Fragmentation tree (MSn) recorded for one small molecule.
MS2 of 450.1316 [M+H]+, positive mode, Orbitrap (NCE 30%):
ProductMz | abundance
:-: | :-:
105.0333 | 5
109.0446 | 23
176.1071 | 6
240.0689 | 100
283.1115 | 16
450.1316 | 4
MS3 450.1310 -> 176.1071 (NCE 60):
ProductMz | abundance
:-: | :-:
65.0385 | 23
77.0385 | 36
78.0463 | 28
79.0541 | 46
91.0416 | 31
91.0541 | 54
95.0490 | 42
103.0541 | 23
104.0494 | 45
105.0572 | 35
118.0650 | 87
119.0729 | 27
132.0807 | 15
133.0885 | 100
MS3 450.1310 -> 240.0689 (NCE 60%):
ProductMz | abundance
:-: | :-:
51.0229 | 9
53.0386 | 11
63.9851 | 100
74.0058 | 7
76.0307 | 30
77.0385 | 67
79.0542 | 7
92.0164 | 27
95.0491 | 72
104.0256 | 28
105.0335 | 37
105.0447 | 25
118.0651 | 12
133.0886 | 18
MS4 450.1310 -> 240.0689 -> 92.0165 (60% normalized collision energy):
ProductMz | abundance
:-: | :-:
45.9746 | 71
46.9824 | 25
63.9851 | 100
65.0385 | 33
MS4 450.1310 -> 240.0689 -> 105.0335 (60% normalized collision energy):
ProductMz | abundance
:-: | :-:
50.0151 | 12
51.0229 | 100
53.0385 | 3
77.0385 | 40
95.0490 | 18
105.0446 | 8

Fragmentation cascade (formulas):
C21H25FN3O3S2+ -(C10H11FN2S)-> C11H14NO3S+ -(C9H8O2)-> C2H6NOS+
C21H25FN3O3S2+ -(C10H11FN2S)-> C11H14NO3S+ -(C4H9NO2S)-> C7H5O+
Formula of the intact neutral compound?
C21H24FN3O3S2
2D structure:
CCN(CC)S(=O)(=O)c1ccc(C(=O)N2CCN=C2SCc2cccc(F)c2)cc1
